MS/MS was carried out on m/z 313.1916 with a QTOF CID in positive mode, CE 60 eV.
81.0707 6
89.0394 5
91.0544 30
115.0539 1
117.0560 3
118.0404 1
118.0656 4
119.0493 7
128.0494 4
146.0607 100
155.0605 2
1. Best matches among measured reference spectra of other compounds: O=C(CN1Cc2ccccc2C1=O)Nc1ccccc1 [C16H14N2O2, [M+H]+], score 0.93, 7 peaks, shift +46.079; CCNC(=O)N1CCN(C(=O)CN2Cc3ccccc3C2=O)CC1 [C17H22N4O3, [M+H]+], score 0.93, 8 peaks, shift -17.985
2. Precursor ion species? [M+H-H2O]+
3. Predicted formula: C19H26N2O3
4. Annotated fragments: 146.0607 C9H8NO+; 119.0493 C8H7O+; 91.0544 C7H7+
5. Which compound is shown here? N-(2-cyclohexyl-2-hydroxypropyl)-2-(1-oxo-2,3-dihydro-1H-isoindol-2-yl)acetamide
6. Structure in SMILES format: CC(O)(CNC(=O)CN1Cc2ccccc2C1=O)C1CCCCC1
